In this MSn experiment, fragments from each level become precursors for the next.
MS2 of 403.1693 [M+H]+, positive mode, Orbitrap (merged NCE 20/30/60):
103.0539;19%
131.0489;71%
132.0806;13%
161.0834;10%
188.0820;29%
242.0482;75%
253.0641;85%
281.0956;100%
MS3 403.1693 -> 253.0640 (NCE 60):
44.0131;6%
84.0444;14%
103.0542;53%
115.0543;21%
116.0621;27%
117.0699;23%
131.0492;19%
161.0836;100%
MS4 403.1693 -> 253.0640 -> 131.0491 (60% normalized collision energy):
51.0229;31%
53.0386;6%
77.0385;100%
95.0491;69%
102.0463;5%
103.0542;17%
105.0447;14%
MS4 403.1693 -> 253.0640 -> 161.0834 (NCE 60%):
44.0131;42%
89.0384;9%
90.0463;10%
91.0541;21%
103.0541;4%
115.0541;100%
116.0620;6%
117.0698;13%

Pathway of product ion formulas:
C21H27N2O4S+ -(C10H14O)-> C11H13N2O3S+ -(C2H6N2O2S)-> C9H7O+
C21H27N2O4S+ -(C10H14O)-> C11H13N2O3S+ -(CH2NO2S)-> C10H11NO+
formula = C21H26N2O4S
smiles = CCc1ccc(OCCCNS(=O)(=O)c2ccc(C3CNC(=O)C3)cc2)cc1
